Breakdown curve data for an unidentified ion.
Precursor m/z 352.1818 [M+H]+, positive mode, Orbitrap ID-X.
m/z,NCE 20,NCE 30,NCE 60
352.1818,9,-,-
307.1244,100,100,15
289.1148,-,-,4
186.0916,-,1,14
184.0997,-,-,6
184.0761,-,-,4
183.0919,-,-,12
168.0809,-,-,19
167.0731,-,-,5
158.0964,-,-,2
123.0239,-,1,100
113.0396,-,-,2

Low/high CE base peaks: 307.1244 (C19H16FN2O+) / 123.0239 (C7H4FO+).
- Proposed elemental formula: C21H22FN3O
- Propose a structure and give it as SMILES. CN(C)C1CCc2[nH]c3ccc(NC(=O)c4ccc(F)cc4)cc3c2C1
